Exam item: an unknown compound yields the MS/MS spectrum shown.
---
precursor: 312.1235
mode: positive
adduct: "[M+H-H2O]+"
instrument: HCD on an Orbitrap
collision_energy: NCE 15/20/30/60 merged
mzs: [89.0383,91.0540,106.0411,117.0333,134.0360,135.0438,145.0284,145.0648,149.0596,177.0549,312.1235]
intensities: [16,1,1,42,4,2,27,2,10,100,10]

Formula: C18H19NO5
Class: Hydroxycinnamic acids and derivatives
Name: N-trans-Feruloyloctopamine
Smiles: COc1cc(C=CC(=O)NCC(O)c2ccc(O)cc2)ccc1O
Reported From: Solanum melongena, Caroxylon tetrandrum, Solanum tuberosum and others
